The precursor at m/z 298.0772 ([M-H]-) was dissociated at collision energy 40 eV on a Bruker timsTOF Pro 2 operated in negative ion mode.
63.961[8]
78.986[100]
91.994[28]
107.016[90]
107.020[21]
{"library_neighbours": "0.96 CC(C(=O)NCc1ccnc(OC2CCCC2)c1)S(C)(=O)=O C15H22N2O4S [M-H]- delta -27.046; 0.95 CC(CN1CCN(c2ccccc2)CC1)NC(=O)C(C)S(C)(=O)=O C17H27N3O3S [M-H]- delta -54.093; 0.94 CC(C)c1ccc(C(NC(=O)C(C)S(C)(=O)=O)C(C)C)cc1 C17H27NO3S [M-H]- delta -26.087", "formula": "C13H17NO5S", "smiles": "CC(C(=O)NCc1ccc2c(c1)OCCO2)S(C)(=O)=O", "name": "N-[(2,3-dihydro-1,4-benzodioxin-6-yl)methyl]-2-methanesulfonylpropanamide"}
